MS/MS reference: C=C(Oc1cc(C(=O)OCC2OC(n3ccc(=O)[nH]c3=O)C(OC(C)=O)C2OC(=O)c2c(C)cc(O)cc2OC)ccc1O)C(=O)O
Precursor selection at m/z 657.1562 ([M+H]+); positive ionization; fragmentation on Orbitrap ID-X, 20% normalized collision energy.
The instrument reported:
139.0391=5(C7H7O3+)  165.0548=100(C9H9O3+)  207.0293=5(C10H7O5+)  545.1324=4
